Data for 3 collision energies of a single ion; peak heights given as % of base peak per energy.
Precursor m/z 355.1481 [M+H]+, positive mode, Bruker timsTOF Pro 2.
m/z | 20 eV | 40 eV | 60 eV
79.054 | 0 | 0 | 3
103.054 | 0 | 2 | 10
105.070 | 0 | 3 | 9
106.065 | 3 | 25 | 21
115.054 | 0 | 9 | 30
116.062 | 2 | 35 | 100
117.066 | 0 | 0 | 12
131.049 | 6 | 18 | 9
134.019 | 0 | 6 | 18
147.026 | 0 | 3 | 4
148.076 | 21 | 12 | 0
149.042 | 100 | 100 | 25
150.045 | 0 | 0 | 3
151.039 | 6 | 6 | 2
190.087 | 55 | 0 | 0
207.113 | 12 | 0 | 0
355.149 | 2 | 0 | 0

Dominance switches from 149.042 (C9H9S+) to 116.062 (C9H8+) across the collision energy range.
FRAGMENTS	207.113 C11H15N2O2+, 190.087 C11H12NO2+, 149.042 C9H9S+, 148.076 C9H10NO+, 134.019 C8H6S+, 131.049 C9H7O+, 116.062 C9H8+, 115.054 C9H7+
FORMULA	C20H22N2O2S
SMILES	CC(=O)NC(CC(=O)NC1CCSc2ccccc21)c1ccccc1
